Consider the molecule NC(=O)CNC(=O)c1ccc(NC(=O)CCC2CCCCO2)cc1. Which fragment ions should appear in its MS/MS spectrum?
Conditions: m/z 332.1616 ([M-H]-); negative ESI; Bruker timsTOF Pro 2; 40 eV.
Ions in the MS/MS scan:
Intense (30-100%): 92.0512 [C6H6N-],99.0206 [C3H3N2O2-],147.0562 [C8H7N2O-],173.0350 [C9H5N2O2-],192.0776 [C9H10N3O2-],218.0574 [C10H8N3O3-],287.1412 [C16H19N2O3-],332.1641 [C17H22N3O4-] | Moderate (5-30%): 118.0297 [C7H4NO-],231.1253 [C14H17NO2-],232.1347 [C14H18NO2-],289.1563 [C16H21N2O3-]
CCS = 192.5
